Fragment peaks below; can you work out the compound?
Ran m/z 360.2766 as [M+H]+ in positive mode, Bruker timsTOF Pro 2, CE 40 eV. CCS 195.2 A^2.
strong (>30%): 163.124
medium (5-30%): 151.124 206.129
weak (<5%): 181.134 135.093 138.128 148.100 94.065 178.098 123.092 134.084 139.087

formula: C20H33N5O
name: 1-[1-(cyclopropylmethyl)piperidin-4-yl]-3-{[6-(diethylamino)pyridin-3-yl]methyl}urea
smiles: CCN(CC)c1ccc(CNC(=O)NC2CCN(CC3CC3)CC2)cn1
